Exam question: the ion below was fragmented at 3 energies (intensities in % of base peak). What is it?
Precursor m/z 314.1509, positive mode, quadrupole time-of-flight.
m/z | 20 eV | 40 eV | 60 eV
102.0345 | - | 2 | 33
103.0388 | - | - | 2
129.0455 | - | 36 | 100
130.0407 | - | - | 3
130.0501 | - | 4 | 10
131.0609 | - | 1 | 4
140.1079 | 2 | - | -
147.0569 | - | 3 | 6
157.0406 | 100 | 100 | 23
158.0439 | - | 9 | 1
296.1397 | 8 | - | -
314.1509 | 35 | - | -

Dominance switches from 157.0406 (C9H5N2O+) to 129.0455 (C8H5N2+) across the collision energy range.
Adduct	[M+H]+
Formula	C17H19N3O3
Smiles	c1cc(C(=O)N2CCCC(CCC(=O)O)C2)cc2nccnc12
